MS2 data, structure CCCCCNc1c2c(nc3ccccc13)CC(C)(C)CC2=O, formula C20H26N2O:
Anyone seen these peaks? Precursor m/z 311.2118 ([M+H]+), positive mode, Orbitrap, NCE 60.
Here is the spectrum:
84.080 2% C5H10N+ | 157.076 6% C10H9N2+ | 170.060 3% C11H8NO+ | 171.092 2% C11H11N2+ | 185.071 15% C11H9N2O+ |
211.086 7% C13H11N2O+ | 225.102 5% C14H13N2O+ | 226.123 11% C15H16NO+ | 227.154 17% C15H19N2+ | 241.133 100% C15H17N2O+ |
253.133 5% C16H17N2O+ | 311.212 23% C20H27N2O+
